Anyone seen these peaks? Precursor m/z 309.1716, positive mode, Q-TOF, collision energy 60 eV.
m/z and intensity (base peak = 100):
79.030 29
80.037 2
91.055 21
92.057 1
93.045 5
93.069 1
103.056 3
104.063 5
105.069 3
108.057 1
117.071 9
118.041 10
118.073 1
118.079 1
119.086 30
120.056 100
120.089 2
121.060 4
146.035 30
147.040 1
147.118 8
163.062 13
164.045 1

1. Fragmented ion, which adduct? [M+H]+
2. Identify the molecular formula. C18H20N4O
3. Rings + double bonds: 11
4. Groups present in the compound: amide; benzene ring; imidazole; pyrimidine
5. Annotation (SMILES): CCc1ccc(C(C)(C)NC(=O)c2cn3cccnc3n2)cc1
